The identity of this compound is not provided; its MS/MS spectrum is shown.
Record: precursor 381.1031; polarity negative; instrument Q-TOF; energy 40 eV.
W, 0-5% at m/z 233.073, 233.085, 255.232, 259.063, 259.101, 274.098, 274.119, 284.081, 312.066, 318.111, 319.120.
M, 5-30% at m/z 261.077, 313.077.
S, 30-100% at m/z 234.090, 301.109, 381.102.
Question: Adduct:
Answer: [M-H]-
Question: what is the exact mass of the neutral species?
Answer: 382.1100
Question: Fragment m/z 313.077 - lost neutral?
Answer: C4H4O
Question: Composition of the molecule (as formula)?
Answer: C19H18N4O3S
Question: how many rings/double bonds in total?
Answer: 13
Question: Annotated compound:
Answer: N-{3-[(6-methanesulfonylquinazolin-4-yl)amino]phenyl}cyclopropanecarboxamide
Question: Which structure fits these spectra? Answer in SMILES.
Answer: CS(=O)(=O)c1ccc2ncnc(Nc3cccc(NC(=O)C4CC4)c3)c2c1
